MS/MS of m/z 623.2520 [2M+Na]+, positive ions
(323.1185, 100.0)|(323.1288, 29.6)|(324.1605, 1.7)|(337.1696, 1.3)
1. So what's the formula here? C12H15F3N6
2. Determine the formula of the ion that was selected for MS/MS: C24H30F6N12Na+
3. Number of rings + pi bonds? 7
4. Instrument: Bruker timsTOF Pro 2
5. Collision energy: 20/40 eV combined
6. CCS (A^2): 252.9
